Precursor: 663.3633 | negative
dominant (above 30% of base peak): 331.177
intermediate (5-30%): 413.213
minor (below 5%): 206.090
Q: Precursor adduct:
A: [2M-H]-
Q: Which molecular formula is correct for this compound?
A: C17H24N4O3
Q: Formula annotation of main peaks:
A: 331.177 C17H23N4O3-
Q: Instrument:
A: Bruker timsTOF Pro 2
Q: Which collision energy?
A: stepped 20/40/60 eV
Q: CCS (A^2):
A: 272.8
